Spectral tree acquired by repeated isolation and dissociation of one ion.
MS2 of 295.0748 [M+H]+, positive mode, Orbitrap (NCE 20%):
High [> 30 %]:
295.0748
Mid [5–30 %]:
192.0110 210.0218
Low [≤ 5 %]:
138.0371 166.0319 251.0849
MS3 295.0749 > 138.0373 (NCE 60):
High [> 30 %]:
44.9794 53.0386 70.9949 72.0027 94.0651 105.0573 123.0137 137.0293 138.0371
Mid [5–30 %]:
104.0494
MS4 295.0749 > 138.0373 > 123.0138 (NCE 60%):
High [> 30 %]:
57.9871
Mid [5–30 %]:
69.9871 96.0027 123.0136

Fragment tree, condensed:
C13H15N2O4S+ -(C6H7NO4)-> C7H8NS+ -(CH3)-> C6H5NS+
formula: C13H14N2O4S
smiles: Cc1sc(-c2ccco2)nc1C(=O)N(C)C(C)C(=O)O
